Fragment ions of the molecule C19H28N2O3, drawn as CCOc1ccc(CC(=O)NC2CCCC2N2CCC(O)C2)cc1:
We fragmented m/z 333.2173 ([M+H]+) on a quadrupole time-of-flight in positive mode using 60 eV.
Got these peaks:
67.054; 6 C5H7+ / 77.039; 6 C6H5+ / 79.054; 2 C6H7+ / 84.081; 19 C5H10N+ / 107.050; 100 C7H7O+
135.081; 18 C9H11O+ / 154.123; 2 C9H16NO+
CCS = 187.6
